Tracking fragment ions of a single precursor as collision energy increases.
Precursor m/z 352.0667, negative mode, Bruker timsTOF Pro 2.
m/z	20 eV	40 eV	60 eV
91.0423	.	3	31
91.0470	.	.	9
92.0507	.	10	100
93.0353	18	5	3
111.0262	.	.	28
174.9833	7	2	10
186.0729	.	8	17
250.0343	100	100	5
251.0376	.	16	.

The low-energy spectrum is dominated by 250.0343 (C12H9FNO2S-), the high-energy spectrum by 92.0507 (C6H6N-).
ADDUCT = [M-H]-
FRAGMENTS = 250.0343 C12H9FNO2S-, 111.0262 C6H4FO-, 92.0507 C6H6N-
FORMULA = C16H16FNO5S
SMILES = CC(O)CN(c1ccccc1)S(=O)(=O)c1ccc(F)c(C(=O)O)c1
